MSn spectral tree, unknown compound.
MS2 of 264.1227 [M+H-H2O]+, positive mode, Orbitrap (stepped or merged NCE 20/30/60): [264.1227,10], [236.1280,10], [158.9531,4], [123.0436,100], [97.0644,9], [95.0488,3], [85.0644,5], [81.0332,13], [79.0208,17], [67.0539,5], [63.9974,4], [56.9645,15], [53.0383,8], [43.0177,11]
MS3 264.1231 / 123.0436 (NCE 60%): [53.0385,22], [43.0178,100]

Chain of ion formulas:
C14H18NO4+, minus C7H11NO2 gives C7H7O2+
Question: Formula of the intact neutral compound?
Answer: C14H19NO5
Question: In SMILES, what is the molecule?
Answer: O1CCC(CNC(=O)c2cc(C)oc2C)(C(=O)O)CC1
